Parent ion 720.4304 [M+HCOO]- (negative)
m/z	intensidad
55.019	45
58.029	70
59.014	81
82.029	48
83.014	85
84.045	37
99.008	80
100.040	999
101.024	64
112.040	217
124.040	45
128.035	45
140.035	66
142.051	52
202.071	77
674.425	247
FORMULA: C38H61NO9
PRECURSOR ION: C39H62NO11-
DIAGNOSTIC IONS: 59.014 = acetate or sugar cross-ring ion
CLASS: Lipids and lipid-like molecules > Prenol lipids > Terpene glycosides
GROUPS: carboxylic acid, amide, alcohol, glycoside
SMILES: CC(=O)NC1C(OC2CCC3(C)C(CCC4(C)C3CC=C3C5CC(C)(C)CCC5(C(=O)O)C(O)CC34C)C2(C)C)OC(CO)C(O)C1O
MAIN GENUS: Tetrapleura
INSTRUMENT: Orbitrap ID-X
COLLISION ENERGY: NCE 15/20/60 merged
